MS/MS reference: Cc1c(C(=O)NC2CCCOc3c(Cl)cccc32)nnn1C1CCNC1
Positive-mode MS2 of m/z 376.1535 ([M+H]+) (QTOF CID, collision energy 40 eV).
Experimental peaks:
**high [above 30% of base peak]** 108.081, 145.065 [C10H9O+], 146.073, 151.087, 181.042 [C10H10ClO+]
**mid [5-30%]** 70.065 [C4H8N+], 123.092
Ion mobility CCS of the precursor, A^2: 205.2
